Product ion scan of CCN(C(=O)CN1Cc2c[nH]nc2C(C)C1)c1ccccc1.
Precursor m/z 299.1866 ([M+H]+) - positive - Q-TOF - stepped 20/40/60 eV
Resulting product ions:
strong (>30%): 150.1033 [C8H12N3+] 299.1868 [C17H23N4O+]
medium (5-30%): 94.0657 [C6H8N+] 107.0612 [C6H7N2+] 121.0768 [C7H9N2+] 134.0973 [C9H12N+] 191.1186 [C11H15N2O+]
weak (<5%): 80.0500 [C5H6N+] 106.0656 [C7H8N+] 123.0927 [C7H11N2+]
CCS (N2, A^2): 175.1
